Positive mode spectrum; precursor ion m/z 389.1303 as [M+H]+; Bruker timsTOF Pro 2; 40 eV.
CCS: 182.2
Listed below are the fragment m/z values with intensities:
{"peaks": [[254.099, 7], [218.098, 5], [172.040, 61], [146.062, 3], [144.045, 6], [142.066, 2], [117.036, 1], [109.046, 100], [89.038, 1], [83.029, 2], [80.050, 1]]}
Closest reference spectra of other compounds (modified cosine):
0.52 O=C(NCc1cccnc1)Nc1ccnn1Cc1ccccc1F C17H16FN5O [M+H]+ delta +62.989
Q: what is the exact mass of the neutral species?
388.1223
From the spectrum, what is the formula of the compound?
C23H17FN2O3
Interpreted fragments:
218.098 C13H13FNO+, 109.046 C7H6F+
Rings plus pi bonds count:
16
Molecular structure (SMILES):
O=C(Nc1cccc(OCc2cccc(F)c2)c1)c1c[nH]c(=O)c2ccccc12
